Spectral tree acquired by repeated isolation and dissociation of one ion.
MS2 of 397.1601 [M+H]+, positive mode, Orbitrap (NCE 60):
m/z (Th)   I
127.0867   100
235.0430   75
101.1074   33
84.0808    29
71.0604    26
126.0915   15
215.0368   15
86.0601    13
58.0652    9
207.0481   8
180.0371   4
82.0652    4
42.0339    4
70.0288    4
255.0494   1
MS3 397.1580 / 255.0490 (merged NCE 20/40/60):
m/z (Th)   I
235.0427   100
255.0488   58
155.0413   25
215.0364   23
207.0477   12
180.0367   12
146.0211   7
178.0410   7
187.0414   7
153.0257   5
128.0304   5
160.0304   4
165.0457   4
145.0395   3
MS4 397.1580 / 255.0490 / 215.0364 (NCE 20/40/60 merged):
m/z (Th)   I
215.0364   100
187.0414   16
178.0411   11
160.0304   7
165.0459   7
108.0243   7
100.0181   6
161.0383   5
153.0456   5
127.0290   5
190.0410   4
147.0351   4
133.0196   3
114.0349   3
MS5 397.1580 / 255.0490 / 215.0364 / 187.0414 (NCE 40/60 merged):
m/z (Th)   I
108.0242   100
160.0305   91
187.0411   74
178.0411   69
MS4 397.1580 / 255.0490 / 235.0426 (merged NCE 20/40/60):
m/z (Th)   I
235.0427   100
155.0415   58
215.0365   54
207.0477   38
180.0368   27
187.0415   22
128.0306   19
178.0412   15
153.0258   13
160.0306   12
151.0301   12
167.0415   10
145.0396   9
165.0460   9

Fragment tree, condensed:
C17H20F3N6O2+, minus C7H14N2O gives C10H6F3N4O+, minus F2H2 gives C10H4FN4O+, minus CO gives C9H4FN4+
C17H20F3N6O2+, minus C7H14N2O gives C10H6F3N4O+, minus FH gives C10H5F2N4O+
Q: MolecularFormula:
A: C17H19F3N6O2
Q: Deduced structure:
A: CC(=O)N1CCN(C(=O)Nc2ccn(-c3ncccc3C(F)(F)F)n2)C(C)C1
